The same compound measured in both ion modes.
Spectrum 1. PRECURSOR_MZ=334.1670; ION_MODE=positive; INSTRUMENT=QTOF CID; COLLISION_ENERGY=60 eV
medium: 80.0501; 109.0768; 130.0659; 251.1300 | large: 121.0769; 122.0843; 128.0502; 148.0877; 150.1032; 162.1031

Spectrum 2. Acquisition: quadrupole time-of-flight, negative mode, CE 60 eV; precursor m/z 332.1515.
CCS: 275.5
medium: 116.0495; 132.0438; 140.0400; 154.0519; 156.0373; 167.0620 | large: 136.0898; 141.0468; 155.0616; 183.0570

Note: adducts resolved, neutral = 333.1597 from 334.1670 as [M+H]+; 333.1588 from 332.1515 as [M-H]-.
Q: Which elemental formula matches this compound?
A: C19H19N5O
Q: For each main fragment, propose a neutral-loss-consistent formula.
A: from the [M-H]- precursor, 183.0570 C11H7N2O-, 155.0616 C10H7N2-, 141.0468 C9H5N2-, 136.0898 C7H10N3-, 116.0495 C8H6N-
Q: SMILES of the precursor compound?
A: Cc1nc(C)c(C)c(N2CC(C#N)C3(C2)C(=O)Nc2ccccc23)n1
